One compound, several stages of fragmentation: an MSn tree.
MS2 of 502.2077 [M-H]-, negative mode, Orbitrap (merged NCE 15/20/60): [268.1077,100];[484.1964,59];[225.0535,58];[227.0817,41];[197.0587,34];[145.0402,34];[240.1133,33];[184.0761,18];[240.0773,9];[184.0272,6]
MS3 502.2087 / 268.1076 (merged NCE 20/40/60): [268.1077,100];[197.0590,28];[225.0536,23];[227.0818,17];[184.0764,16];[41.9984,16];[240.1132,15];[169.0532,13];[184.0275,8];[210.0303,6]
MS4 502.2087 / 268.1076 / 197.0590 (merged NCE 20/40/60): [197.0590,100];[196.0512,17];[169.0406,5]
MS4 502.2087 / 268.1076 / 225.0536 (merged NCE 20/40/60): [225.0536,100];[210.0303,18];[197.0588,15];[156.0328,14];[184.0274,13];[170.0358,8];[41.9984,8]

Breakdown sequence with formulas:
C27H28N5O5-, minus C12H14N2O3 gives C15H14N3O2-, minus C4H7O gives C11H7N3O-
C27H28N5O5-, minus C12H14N2O3 gives C15H14N3O2-, minus C3H7 gives C12H7N3O2-
1. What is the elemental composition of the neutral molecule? C27H29N5O5
2. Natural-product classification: Alkaloids; Anthranilic acid alkaloids; Quinazoline alkaloids
3. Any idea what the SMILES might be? CC(C)C1(O)NC(=O)C(CC2(O)c3ccccc3N3C(=O)C(C)(C)NC32)n2c1nc1ccccc1c2=O
4. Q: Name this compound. Scequinadoline I
5. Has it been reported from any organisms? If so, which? Pseudallescheria boydii
